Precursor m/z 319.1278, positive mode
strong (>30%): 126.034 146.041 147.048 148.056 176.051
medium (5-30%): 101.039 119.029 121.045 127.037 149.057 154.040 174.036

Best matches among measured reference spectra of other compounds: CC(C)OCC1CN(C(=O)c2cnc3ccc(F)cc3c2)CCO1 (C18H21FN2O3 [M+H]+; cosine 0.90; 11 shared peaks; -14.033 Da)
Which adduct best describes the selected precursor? [M+H]+
Uncharged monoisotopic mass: 318.1202
Possible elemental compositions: C11H19ClN6O3 (-0.6 ppm), C17H19FN2OS (+1.0 ppm), C15H21F2O3P (+2.8 ppm), C9H23N2O8P (+4.2 ppm); 58 CHNOPSFCl formulas within 10 ppm
Composition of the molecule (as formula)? C17H19FN2OS
Give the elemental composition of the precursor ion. C17H20FN2OS+
Major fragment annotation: 148.056 C9H7FN+, 147.048 C9H6FN+, 146.041 C9H5FN+
Structure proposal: CSCC1CCCN(C(=O)c2ccc(F)c3ccncc23)C1
Instrument: Bruker timsTOF Pro 2
Energy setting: 60 eV
CCS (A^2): 171.1
